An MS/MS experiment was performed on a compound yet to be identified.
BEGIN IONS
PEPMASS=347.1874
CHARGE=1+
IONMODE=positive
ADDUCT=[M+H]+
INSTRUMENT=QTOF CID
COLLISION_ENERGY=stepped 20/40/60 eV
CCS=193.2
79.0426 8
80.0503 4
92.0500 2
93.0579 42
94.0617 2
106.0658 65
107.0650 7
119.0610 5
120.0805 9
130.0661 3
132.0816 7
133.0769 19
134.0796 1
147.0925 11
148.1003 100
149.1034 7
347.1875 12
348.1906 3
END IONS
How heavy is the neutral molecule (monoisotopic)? 346.1794. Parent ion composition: C21H23N4O+. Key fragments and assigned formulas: 148.1003 C9H12N2+, 147.0925 C9H11N2+, 133.0769 C8H9N2+, 106.0658 C7H8N+, 93.0579 C6H7N+. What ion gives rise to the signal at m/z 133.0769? C8H9N2+. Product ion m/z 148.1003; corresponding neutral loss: C12H11N2O. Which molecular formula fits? C21H22N4O. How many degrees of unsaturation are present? 13. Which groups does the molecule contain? lactam, tertiary amine, nitrile, benzene ring, pyridine. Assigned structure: O=C1C(N(Cc2ccncc2)C2CC2)CCCN1c1ccc(C#N)cc1. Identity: 4-(3-{cyclopropyl[(pyridin-4-yl)methyl]amino}-2-oxopiperidin-1-yl)benzonitrile.
